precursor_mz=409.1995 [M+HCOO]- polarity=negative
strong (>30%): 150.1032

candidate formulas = C20H24N6O (+0.4 ppm), C25H26F2 (+2.9 ppm), C14H29ClN6O3 (+6.4 ppm), C14H28F4N2O4 (+7.6 ppm); 45 CHNOPSFCl formulas within 10 ppm
formula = C20H24N6O
smiles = c1cnn(-c2ccc(C(C)NC(=O)N3CCC(c4ccn[nH]4)CC3)cc2)c1
instrument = Bruker timsTOF Pro 2
collision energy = 40 eV
ccs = 211.6
